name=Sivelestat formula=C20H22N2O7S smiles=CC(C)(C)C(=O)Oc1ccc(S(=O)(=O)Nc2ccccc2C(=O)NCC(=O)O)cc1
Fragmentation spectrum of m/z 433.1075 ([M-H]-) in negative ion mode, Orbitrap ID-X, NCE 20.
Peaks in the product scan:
156.9964 | 64 "C6H5O3S-"
223.0876 | 5
287.0485 | 24 "C14H11N2O3S-"
331.0378 | 100 "C15H11N2O5S-"
389.1158 | 32 "C19H21N2O5S-"
433.1054 | 91 "C20H21N2O7S-"
